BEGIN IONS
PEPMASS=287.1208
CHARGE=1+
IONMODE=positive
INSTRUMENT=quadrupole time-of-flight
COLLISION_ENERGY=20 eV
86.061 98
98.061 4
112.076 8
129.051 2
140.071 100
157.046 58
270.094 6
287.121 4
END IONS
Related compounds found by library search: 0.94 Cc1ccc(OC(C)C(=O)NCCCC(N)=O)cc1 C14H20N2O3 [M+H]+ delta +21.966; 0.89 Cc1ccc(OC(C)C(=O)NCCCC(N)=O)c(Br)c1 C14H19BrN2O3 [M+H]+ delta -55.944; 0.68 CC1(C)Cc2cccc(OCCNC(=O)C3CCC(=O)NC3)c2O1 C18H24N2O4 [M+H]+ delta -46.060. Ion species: [M+H]+. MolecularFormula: C13H16F2N2O3. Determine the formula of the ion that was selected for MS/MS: C13H17F2N2O3+. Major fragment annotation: 270.094 C13H14F2NO3+; 157.046 C8H7F2O+; 140.071 C7H10NO2+; 112.076 C6H10NO+; 86.061 C4H8NO+. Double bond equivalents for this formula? 6. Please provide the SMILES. CC(Oc1ccc(F)c(F)c1)C(=O)NCCCC(N)=O. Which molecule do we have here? 4-[2-(3,4-difluorophenoxy)propanamido]butanamide.
